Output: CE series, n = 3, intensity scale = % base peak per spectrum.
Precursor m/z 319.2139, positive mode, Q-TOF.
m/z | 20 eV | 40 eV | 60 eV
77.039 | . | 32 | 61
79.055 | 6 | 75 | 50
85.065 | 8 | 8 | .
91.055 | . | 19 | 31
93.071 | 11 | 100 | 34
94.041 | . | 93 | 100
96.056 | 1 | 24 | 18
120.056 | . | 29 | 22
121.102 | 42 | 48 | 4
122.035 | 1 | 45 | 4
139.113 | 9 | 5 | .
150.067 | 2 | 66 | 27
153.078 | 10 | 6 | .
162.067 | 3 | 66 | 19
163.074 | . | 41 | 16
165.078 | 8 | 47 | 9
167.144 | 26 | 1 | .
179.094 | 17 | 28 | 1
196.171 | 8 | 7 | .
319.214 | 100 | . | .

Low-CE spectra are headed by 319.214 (C17H27N4O2+); high-CE spectra are headed by 94.041 (C4H4N3+).
What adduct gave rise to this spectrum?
[M+H]+
Molecular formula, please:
C17H26N4O2
2D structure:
CCOC1CC(N(C)C(=O)c2nccnc2N)C12CCCCC2
